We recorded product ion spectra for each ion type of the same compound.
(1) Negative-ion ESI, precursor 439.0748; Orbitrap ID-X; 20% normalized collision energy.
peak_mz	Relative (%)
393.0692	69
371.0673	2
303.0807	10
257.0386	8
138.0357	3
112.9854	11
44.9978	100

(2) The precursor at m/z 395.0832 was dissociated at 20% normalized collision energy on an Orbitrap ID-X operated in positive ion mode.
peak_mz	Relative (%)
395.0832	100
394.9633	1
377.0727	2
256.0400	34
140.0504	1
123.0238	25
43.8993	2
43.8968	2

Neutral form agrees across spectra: 394.0766 from 439.0748 as [M+HCOO]-, 394.0759 from 395.0832 as [M+H]+.
Identify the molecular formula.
C19H14F4N2OS
Which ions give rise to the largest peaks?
from the [M+HCOO]- precursor, 393.0692 C19H13F4N2OS-
Give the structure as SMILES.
FC(F)(F)c1ccc(-c2nc(CCNC(=O)c3ccc(F)cc3)cs2)cc1
